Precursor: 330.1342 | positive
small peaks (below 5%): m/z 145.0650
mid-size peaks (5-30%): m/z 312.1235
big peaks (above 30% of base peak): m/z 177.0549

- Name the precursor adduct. [M+H]+
- What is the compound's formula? C18H19NO5
- Precursor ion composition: C18H20NO5+
- Which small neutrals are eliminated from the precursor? H2O (water) to 312.1235
- Structural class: Cinnamic acids and derivatives / Hydroxycinnamic acids and derivatives
- Can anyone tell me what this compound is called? N-trans-Feruloyloctopamine
- Enter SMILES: COc1cc(C=CC(=O)NCC(O)c2ccc(O)cc2)ccc1O
- Where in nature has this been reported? Solanum melongena, Caroxylon tetrandrum, Solanum tuberosum and 2 more
- Which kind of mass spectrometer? Orbitrap ID-X
- Energy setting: 20% (normalized)
